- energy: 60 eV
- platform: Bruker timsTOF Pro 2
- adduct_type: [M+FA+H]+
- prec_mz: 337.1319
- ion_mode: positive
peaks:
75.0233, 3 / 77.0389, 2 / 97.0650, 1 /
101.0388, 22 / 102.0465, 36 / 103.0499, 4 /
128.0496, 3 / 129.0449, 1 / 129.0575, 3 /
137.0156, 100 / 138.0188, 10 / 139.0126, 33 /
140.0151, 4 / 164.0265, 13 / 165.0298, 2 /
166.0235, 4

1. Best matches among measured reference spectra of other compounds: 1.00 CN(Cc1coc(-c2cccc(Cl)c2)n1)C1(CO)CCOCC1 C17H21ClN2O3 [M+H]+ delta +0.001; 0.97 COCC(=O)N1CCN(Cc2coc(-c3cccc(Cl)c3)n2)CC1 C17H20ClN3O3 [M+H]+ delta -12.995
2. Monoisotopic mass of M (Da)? 290.1179
3. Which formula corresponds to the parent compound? C14H15FN4O2
4. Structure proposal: Cn1nccc1C1OCCC1NC(=O)c1ccncc1F
5. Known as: 3-fluoro-N-[(2S,3S)-2-(1-methyl-1H-pyrazol-5-yl)oxolan-3-yl]pyridine-4-carboxamide
